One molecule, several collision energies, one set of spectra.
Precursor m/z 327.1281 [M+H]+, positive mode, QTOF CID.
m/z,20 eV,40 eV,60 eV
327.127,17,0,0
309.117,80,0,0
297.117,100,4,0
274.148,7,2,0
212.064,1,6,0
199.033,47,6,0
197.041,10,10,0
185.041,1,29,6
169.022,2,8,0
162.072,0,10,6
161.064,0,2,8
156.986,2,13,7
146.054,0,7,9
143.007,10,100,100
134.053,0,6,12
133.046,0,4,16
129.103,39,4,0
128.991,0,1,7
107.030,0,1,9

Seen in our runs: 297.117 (C15H19ClFN2O+) tops the low-energy scan, 143.007 (C7H5ClF+) tops the high-energy scan.
Peak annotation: 309.117 C16H19ClFN2O+; 297.117 C15H19ClFN2O+; 199.033 C10H9ClFO+; 162.072 C10H9FN+; 156.986 C7H3ClFO+; 143.007 C7H5ClF+; 134.053 C9H7F+; 133.046 C9H6F+. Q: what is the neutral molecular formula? C16H20ClFN2O2. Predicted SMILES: CCN1CCC(NC2CCOC2c2ccc(Cl)c(F)c2)C1=O.
